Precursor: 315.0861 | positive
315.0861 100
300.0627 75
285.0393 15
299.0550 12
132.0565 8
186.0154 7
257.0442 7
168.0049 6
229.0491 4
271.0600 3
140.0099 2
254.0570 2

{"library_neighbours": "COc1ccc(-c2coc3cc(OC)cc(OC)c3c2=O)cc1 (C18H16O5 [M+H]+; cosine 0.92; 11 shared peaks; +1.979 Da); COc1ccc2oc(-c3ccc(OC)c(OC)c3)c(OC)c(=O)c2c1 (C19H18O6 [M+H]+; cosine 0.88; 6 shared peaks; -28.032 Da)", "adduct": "[M+H]+", "formula": "C17H14O6", "neutral_losses": "CH3 (a methyl radical) to 300.0627", "rdbe": "11", "class": "Phenylpropanoids and polyketides > Isoflavonoids", "name": "Irisolidone", "smiles": "COc1ccc(-c2coc3cc(O)c(OC)c(O)c3c2=O)cc1", "reported_from": "Pueraria montana, Iris tingitana and 6 more", "instrument": "Orbitrap ID-X", "collision_energy": "merged NCE 20/45/60"}
